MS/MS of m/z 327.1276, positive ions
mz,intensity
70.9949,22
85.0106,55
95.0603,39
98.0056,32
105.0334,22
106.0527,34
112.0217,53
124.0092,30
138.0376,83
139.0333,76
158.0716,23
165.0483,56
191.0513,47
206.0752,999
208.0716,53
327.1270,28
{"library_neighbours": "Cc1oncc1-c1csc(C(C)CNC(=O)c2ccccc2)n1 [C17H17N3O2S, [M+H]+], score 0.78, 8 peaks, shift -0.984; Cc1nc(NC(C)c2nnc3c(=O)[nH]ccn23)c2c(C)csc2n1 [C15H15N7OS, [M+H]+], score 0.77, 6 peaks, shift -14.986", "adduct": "[M+H]+", "formula": "C17H18N4OS", "fragments": "206.0752 C10H12N3S+; 139.0333 C6H7N2S+", "groups": "amide; benzene ring; pyrazole; thiazole", "smiles": "Cn1cc(-c2csc(C(C)(C)NC(=O)c3ccccc3)n2)cn1", "instrument": "Bruker timsTOF Pro 2", "collision_energy": "20/40/60 eV combined", "ccs": "179.3"}
